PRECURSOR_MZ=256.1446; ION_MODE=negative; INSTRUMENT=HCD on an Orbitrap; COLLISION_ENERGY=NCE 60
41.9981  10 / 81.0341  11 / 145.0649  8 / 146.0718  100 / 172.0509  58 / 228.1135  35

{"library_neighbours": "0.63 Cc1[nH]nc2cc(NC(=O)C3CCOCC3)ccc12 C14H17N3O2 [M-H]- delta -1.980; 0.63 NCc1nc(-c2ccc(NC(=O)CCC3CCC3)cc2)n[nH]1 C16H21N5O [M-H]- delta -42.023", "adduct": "[M-H]-", "formula": "C15H19N3O", "precursor_ion": "C15H18N3O-", "neutral_losses": "C2H4 (ethylene) to 228.1135", "groups": "amide; pyridine; imidazole", "smiles": "Cc1cccn2c(NC(=O)C(C)C3CCC3)cnc12"}
